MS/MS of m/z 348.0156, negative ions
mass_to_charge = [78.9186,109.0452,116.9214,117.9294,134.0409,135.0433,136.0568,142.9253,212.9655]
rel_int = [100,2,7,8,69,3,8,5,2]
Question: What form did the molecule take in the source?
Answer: [M-H]-
Question: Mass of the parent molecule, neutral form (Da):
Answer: 349.0226
Question: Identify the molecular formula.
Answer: C15H13BrFN3O
Question: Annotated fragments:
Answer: 142.9253 C3BrN2-; 136.0568 C8H7FN-; 134.0409 C8H5FN-; 78.9186 Br-
Question: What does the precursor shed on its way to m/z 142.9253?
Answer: C12H12FNO
Question: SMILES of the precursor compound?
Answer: C1Cc2ccc(F)cc2N1C(=O)c1[nH]nc(C2CC2)c1Br
Question: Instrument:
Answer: Bruker timsTOF Pro 2
Question: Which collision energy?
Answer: 60 eV
Question: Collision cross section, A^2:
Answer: 245.7
